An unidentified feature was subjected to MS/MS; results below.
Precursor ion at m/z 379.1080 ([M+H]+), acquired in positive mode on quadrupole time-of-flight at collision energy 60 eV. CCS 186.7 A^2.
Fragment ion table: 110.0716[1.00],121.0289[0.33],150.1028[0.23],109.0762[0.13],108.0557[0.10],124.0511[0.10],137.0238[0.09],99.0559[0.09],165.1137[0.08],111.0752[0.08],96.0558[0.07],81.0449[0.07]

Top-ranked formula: C16H18N4O5S
Compound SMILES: Cn1nccc1N1CCCC(NS(=O)(=O)c2ccc3c(c2)OCO3)C1=O
